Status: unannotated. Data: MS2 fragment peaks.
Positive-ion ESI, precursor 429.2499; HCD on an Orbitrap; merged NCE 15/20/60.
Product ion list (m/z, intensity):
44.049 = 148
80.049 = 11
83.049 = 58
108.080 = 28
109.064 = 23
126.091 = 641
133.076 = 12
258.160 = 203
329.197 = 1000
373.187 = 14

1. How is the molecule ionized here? [M+H]+
2. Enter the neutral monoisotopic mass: 428.2424
3. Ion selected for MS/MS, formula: C23H33N4O4+
4. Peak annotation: 329.197 C18H25N4O2+; 258.160 C15H20N3O+; 126.091 C7H12NO+
5. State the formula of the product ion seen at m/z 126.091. C7H12NO+
6. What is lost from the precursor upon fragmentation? C5H8O2 (a Boc group, as isobutene + CO2) to 329.197
7. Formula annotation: C23H32N4O4
8. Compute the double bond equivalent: 10
9. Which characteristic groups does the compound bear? amide; carbamate; benzene ring; piperidine
10. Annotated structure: Cc1ccccc1-c1noc(CC2CCCN(C(=O)C(C)NC(=O)OC(C)(C)C)C2)n1
